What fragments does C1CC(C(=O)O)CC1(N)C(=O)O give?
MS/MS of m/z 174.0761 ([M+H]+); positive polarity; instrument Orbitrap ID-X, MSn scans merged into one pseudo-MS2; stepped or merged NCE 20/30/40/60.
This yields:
[55.0542:6]
[65.0386:5]
[67.0416:16]
[67.0541:4]
[80.0494:5]
[82.0650:100]
[128.0705:73]
[156.0656:19]
[174.0763:20]
